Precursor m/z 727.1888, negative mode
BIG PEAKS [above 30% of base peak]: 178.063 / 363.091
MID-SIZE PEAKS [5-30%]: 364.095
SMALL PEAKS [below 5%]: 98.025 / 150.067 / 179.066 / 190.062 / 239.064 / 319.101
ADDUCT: [2M-H]-
FORMULA: C16H14F2N4O4
FRAGMENTS: 363.091 C16H13F2N4O4-; 178.063 C8H8N3O2-; 150.067 C7H8N3O-
SMILES: c1cc(N2CC(C(=O)Nc3ccn(CC(=O)O)n3)CC2=O)c(F)cc1F
INSTRUMENT: Bruker timsTOF Pro 2
COLLISION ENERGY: 20/40/60 eV combined
CCS: 255.7
